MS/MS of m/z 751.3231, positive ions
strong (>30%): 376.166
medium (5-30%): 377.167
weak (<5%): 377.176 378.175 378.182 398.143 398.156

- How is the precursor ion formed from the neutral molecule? [2M+H]+
- Formula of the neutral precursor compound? C22H21N3O3
- Formula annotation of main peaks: 376.166 C22H22N3O3+
- MS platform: Bruker timsTOF Pro 2
- Which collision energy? 20 eV
- Collision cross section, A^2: 263.7
